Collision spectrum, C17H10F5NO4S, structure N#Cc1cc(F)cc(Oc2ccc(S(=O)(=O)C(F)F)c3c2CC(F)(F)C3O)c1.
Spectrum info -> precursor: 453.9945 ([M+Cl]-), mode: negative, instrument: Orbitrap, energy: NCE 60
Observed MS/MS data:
{"mz": 136.0200, "i": 100.0} [C7H3FNO-]
{"mz": 145.0290, "i": 3.8}
{"mz": 163.0197, "i": 26.7} [C9H4FO2-]
{"mz": 209.9788, "i": 2.6}
{"mz": 216.0447, "i": 3.1}
{"mz": 236.0508, "i": 9.0}
{"mz": 244.0395, "i": 34.8}
{"mz": 262.0499, "i": 4.9}
{"mz": 263.0381, "i": 3.1}
{"mz": 264.0456, "i": 13.8}
{"mz": 282.0363, "i": 7.7} [C16H6F2NO2-]
{"mz": 284.0518, "i": 8.8} [C16H8F2NO2-]
{"mz": 298.0312, "i": 3.1}
{"mz": 347.0056, "i": 6.0}
